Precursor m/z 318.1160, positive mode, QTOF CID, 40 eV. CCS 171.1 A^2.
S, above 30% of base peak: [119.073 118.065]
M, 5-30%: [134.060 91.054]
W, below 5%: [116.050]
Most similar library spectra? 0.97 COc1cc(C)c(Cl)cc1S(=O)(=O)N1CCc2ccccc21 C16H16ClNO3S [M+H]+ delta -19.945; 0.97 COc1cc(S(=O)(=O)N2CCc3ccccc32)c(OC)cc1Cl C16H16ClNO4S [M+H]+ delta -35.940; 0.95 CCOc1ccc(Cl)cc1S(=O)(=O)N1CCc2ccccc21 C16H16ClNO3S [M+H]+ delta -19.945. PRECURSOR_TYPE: [M+H]+. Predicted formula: C17H19NO3S. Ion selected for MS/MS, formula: C17H20NO3S+. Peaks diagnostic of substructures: 91.054 = benzyl/tropylium. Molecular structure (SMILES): COc1cc(C)c(C)cc1S(=O)(=O)N1CCc2ccccc21. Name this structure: 1-(2-methoxy-4,5-dimethylbenzenesulfonyl)-2,3-dihydro-1H-indole.
